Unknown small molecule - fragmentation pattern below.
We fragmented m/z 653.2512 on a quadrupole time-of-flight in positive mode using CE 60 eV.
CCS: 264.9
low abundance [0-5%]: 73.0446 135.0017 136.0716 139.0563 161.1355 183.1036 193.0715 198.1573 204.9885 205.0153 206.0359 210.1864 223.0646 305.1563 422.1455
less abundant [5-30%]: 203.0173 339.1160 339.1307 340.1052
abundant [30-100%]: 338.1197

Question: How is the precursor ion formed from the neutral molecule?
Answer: [2M+Na]+
Question: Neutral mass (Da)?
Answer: 315.1304
Question: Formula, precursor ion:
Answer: C30H44F2N2NaO6S2+
Question: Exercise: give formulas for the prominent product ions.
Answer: 338.1197 C15H22FNNaO3S+, 203.0173 C8H8FO3S+
Question: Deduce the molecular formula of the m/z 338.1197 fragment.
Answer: C15H22FNNaO3S+
Question: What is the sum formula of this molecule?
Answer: C15H22FNO3S
Question: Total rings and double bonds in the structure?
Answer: 5
Question: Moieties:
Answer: sulfonamide; benzene ring; aryl fluoride
Question: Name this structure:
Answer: N-cyclohexyl-3-ethoxy-4-fluoro-N-methylbenzene-1-sulfonamide
Question: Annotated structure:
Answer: CCOc1cc(S(=O)(=O)N(C)C2CCCCC2)ccc1F
